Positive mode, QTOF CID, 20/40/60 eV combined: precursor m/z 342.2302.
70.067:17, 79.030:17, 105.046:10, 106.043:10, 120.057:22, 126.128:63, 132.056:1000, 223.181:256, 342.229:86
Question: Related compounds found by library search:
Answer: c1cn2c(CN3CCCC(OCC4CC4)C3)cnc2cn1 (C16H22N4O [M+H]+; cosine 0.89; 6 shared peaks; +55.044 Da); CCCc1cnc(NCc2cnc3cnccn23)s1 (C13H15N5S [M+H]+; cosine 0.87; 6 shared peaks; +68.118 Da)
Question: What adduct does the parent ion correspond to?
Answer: [M+H]+
Question: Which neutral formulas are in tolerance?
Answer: C17H32N3O2P (-0.9 ppm), C19H27N5O (+4.0 ppm), C15H32FNO6 (+4.6 ppm), C16H31N5OS (-5.9 ppm), C13H32FN5O2S (-9.2 ppm); 17 CHNOPSFCl formulas within 10 ppm
Question: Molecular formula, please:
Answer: C19H27N5O
Question: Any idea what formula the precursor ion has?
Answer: C19H28N5O+
Question: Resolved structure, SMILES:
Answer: O=C(NCC1CCCCC1)C1CCCN1Cc1cnc2cnccn12
